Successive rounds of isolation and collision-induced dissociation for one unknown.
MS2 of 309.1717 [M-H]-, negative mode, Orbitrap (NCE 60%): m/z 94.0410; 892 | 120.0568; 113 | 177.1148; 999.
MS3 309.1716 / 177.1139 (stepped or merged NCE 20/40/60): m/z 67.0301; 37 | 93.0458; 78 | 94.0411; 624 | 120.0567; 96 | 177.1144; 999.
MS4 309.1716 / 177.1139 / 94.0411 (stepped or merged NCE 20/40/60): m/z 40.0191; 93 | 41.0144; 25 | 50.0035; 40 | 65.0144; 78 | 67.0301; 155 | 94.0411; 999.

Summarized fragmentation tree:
C18H21N4O-, minus C9H8O gives C9H13N4-, minus C5H9N gives C4H4N3-
{"formula": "C18H22N4O", "smiles": "O=C(CCc1ccccc1)N1CCC(Nc2ccncn2)CC1"}
